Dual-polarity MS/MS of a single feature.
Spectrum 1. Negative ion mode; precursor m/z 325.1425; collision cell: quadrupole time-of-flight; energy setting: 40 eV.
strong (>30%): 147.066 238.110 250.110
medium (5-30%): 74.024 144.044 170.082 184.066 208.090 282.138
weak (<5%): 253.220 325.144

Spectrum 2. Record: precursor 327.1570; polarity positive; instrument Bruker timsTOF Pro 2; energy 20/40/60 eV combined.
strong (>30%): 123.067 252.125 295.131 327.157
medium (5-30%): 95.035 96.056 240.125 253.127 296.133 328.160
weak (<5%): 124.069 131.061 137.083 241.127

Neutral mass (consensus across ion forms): 326.1498 from 325.1425 as [M-H]-, 326.1497 from 327.1570 as [M+H]+
FORMULA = C16H18N6O2
FRAGMENTS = from the [M+H]+ precursor, 295.131 C15H15N6O+, 252.125 C14H14N5+, 240.125 C13H14N5+, 131.061 C8H7N2+
SMILES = COC(=O)NCc1ccc(Nc2cc(CC)nc3ncnn23)cc1
